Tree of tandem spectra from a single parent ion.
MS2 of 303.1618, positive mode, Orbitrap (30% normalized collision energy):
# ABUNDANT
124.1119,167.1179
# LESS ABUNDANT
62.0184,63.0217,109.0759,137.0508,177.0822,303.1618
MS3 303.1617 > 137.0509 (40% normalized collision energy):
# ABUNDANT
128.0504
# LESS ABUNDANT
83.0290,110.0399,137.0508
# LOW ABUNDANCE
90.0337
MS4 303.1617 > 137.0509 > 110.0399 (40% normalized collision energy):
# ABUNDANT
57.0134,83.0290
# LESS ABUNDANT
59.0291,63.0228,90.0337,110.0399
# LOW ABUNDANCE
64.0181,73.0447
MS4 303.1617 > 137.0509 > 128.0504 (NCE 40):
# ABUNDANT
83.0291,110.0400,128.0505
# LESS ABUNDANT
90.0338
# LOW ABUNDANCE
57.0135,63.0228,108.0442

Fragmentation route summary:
C16H20FN4O+ -(C9H14N2O)-> C7H6FN2+ -(CHN)-> C6H5FN+
Adduct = [M+H]+
Formula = C16H19FN4O
Smiles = CC1CN(C2CC2)CC1NC(=O)c1ncc2c(F)cccn12
